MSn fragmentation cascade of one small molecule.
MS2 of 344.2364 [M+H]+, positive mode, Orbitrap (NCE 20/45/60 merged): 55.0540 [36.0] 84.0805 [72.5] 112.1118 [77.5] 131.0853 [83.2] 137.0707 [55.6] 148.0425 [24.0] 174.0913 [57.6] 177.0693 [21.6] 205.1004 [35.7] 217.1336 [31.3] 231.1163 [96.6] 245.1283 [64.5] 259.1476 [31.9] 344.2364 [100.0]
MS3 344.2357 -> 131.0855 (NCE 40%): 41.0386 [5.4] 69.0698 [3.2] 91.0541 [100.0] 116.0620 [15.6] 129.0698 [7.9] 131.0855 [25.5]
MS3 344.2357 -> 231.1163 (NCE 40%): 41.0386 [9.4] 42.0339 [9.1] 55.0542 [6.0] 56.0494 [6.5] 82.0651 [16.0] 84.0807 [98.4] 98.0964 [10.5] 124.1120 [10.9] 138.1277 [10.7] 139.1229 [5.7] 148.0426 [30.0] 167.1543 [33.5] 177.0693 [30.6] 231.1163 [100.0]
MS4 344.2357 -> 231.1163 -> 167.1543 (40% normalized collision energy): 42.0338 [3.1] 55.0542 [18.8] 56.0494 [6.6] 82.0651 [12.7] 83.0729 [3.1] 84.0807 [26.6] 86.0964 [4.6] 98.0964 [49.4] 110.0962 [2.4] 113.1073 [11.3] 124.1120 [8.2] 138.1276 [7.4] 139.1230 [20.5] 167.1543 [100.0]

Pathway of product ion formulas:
C17H34N3O2S+ -(C7H15N)-> C10H19N2O2S+ -(O2S)-> C10H19N2+
Formula	C17H33N3O2S
Smiles	CC1CC(C)CN(S(=O)(=O)N2CCC(N3CCCCC3)CC2)C1
